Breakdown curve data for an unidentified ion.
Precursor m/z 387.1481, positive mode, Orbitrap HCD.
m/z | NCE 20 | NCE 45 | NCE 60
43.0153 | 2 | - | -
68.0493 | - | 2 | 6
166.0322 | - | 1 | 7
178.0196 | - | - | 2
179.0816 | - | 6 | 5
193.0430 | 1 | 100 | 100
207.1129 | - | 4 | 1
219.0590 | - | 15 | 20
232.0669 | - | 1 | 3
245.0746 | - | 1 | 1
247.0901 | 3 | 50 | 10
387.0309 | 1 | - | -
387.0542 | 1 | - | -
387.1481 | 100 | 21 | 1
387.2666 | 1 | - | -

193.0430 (C9H9N2OS+) becomes the base peak at high energy, while 387.1481 (C19H23N4O3S+) holds that role at low energy.
ADDUCT: [M+H]+
FRAGMENTS: 247.0901 C13H15N2OS+; 219.0590 C11H11N2OS+; 193.0430 C9H9N2OS+
FORMULA: C19H22N4O3S
SMILES: COc1ccc2sc(N3CCC(N4CC(=O)N(C5CC5)C4=O)CC3)nc2c1
